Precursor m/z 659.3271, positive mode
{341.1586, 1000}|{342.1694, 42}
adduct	[2M+Na]+
formula	C16H22N4O3
precursor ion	C32H44N8NaO6+
fragments	341.1586 C16H22N4NaO3+
instrument	Bruker timsTOF Pro 2
collision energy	20 eV
ccs	256.4
